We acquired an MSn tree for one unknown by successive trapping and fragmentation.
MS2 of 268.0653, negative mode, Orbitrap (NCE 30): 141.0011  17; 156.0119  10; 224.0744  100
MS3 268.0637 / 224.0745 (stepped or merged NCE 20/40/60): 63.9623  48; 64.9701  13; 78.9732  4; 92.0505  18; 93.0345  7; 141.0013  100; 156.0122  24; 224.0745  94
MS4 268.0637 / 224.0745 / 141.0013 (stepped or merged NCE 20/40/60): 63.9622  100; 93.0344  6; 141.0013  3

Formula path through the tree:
C12H14NO4S-, minus CO2 gives C11H14NO2S-, minus C5H9N gives C6H5O2S-
In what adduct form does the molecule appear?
[M-H]-
Which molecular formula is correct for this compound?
C12H15NO4S
What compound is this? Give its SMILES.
O=C(O)C1CCCN(S(=O)(=O)c2ccccc2)C1
